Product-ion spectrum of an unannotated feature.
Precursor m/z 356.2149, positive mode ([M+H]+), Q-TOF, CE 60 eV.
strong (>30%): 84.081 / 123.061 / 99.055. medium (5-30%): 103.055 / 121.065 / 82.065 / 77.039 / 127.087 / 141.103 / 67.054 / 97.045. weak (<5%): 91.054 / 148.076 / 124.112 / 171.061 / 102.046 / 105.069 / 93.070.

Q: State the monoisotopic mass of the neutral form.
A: 355.2071
Q: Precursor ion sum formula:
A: C18H28F2N3O2+
Q: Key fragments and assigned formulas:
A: 123.061 C8H8F+, 121.065 C8H9O+, 103.055 C8H7+, 99.055 C4H7N2O+, 84.081 C5H10N+
Q: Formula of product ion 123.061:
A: C8H8F+
Q: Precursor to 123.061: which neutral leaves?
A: C10H20FN3O2
Q: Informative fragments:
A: 91.054 = benzyl/tropylium; 84.081 = tetrahydropyridinium (piperidine type); 77.039 = phenyl
Q: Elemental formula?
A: C18H27F2N3O2
Q: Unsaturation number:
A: 6
Q: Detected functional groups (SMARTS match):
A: secondary amine; urea; benzene ring; piperidine
Q: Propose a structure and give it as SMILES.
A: Cc1ccc(OC(F)F)c(CNC(=O)N2CCC(NC(C)C)CC2)c1
Q: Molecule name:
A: N-{[2-(difluoromethoxy)-5-methylphenyl]methyl}-4-[(propan-2-yl)amino]piperidine-1-carboxamide
